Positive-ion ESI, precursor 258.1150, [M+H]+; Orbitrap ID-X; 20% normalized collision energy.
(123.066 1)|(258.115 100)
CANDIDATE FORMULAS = C7H20ClN5OS (+0.1 ppm), C13H12FN5 (+0.2 ppm), C9H17F2NO5 (+1.0 ppm); 7 CHNOPSFCl formulas within 5 ppm
FORMULA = C13H12FN5
GROUPS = aniline nitrogen, benzene ring, pyrimidine, aryl fluoride
SMILES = c1(F)ccc(Nc2cc(CC)nc3ncnn23)cc1
